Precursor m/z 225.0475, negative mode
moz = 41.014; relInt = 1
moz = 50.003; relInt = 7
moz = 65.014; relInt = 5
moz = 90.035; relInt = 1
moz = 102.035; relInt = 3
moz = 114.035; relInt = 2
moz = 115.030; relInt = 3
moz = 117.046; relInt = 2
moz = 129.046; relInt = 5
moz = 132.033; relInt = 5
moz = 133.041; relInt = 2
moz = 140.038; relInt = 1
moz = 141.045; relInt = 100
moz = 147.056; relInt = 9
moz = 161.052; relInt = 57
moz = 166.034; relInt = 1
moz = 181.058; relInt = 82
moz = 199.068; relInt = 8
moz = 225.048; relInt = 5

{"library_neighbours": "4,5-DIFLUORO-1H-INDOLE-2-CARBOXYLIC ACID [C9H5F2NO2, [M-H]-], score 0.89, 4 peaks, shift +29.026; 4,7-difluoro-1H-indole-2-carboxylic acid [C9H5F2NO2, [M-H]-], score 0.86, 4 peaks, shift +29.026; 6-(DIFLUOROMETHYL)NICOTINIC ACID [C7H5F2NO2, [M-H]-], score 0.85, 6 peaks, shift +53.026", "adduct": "[M-H]-", "neutral_mass": "226.0554", "formula": "C10H8F2N2O2", "fragments": "181.058 C9H7F2N2-, 161.052 C9H6FN2-, 141.045 C9H5N2-, 129.046 C8H5N2-, 115.030 C7H3N2-", "groups": "carboxylic acid; benzene ring; imidazole", "smiles": "Cn1c(C(F)(F)C(=O)O)nc2ccccc21", "name": "2,2-difluoro-2-(1-methyl-1H-1,3-benzodiazol-2-yl)acetic acid", "instrument": "Orbitrap ID-X, MSn scans merged into one pseudo-MS2", "collision_energy": "merged NCE 15/20/40/60"}
